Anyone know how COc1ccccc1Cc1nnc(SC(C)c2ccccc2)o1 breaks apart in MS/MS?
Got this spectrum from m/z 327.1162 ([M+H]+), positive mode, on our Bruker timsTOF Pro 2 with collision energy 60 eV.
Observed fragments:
over 30%: 91.0543 [C7H7+] / 105.0699 [C8H9+]
5 to 30%: 77.0387 [C6H5+] / 79.0544 [C6H7+] / 103.0545 [C8H7+] / 121.0655 [C8H9O+]
up to 5%: 93.0701 [C7H9+] / 109.0653 [C7H9O+]
CCS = 252.0
